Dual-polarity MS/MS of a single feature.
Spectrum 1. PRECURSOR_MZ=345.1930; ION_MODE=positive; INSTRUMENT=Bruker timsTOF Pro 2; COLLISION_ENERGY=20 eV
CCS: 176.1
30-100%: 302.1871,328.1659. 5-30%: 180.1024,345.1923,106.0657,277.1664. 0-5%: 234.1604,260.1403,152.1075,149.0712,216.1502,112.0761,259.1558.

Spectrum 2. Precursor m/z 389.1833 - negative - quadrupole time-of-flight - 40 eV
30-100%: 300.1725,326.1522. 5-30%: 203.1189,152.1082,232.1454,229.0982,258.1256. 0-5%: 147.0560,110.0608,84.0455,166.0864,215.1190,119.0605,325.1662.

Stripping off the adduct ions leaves 344.1857 from 345.1930 as [M+H]+, 344.1851 from 389.1833 as [M+HCOO]-.
1. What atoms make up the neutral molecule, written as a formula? C18H24N4O3
2. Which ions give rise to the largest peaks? from the [M+H]+ precursor, 328.1659 C18H22N3O3+, 302.1871 C17H24N3O2+, 277.1664 C14H21N4O2+, 180.1024 C10H14NO2+, 106.0657 C7H8N+
3. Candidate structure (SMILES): NC(=O)Nc1cccc(CNC(=O)C2CCCN(C(=O)C3CC3)C2)c1
